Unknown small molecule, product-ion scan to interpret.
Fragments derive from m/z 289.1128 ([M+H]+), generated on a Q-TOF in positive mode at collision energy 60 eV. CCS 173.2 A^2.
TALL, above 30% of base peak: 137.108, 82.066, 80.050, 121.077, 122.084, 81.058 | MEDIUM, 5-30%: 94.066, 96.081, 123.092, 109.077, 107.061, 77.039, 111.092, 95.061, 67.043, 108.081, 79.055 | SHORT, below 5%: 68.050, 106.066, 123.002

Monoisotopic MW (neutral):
288.1045
What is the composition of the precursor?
C14H17N4OS+
Can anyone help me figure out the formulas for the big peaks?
137.108 C8H13N2+; 121.077 C7H9N2+; 80.050 C5H6N+
Calculated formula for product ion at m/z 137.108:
C8H13N2+
What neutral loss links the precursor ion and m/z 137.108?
C6H4N2OS
What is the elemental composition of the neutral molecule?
C14H16N4OS
Note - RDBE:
9
Which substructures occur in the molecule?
thiophene, pyrazole
Canonical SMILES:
Cc1nn(C)c(C)c1C(C)c1nc(-c2ccsc2)no1
State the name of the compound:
3-(thiophen-3-yl)-5-[1-(1,3,5-trimethyl-1H-pyrazol-4-yl)ethyl]-1,2,4-oxadiazole
